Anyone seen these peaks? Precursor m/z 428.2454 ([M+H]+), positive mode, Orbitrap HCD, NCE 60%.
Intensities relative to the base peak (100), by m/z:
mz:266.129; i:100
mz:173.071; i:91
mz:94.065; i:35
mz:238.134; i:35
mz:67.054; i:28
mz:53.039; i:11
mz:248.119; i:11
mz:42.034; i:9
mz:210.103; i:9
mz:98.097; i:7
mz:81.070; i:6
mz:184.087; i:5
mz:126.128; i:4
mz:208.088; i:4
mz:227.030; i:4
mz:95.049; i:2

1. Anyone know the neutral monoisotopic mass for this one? 427.2372
2. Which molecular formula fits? C26H29N5O
3. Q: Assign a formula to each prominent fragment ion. 266.129 C16H16N3O+, 238.134 C15H16N3+, 173.071 C10H9N2O+, 94.065 C6H8N+, 67.054 C5H7+
4. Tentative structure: O=C(C1CCCN(c2ccc(-c3ccccc3)nn2)C1)N1CCN(c2ccccc2)CC1
